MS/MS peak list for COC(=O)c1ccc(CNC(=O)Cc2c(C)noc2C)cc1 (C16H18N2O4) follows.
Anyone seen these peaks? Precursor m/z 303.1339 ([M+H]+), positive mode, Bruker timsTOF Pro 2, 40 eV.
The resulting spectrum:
over 30%	121.065 149.060 271.109 110.061
5 to 30%	105.058 134.061 132.045 105.034 106.065 112.076 200.096 89.039 118.042 91.054 68.050 77.038
Collision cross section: 160.6
